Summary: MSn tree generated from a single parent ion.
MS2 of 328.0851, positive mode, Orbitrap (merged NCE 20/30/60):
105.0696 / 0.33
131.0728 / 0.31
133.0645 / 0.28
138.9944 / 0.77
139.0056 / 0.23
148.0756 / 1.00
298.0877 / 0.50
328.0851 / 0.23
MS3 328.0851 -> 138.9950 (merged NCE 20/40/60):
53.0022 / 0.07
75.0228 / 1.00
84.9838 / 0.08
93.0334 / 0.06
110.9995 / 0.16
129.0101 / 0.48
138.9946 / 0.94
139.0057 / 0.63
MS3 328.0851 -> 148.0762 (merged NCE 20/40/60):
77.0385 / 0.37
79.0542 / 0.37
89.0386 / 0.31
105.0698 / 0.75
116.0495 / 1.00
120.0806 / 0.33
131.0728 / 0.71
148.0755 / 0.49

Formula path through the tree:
C17H15ClN3O2+ -(C10H11N3O)-> C7H4ClO+
ADDUCT	[M+H]+
FORMULA	C17H14ClN3O2
SMILES	Cc1ccc(-c2nonc2NC(=O)c2cccc(Cl)c2)cc1C
